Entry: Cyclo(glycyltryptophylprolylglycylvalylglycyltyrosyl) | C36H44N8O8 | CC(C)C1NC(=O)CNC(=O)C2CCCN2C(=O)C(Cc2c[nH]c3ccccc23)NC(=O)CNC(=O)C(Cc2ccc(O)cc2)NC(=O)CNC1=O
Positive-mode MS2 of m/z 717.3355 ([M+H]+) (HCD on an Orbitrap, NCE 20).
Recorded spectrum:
# M/Z;Abundance (%)
254.150;41
311.172;28
328.198;28
436.198;37
464.194;35
474.235;29
689.341;50
717.336;100
